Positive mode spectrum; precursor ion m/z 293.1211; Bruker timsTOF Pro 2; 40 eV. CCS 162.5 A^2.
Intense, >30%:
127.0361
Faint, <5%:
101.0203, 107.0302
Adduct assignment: [M+H]+. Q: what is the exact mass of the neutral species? 292.1136. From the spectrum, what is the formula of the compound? C14H14F2N4O. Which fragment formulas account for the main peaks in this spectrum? 127.0361 C7H5F2+. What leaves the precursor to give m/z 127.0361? C7H10N4O. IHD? 9. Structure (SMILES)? Cc1n[nH]nc1C(=O)N(Cc1ccc(F)cc1F)C1CC1.
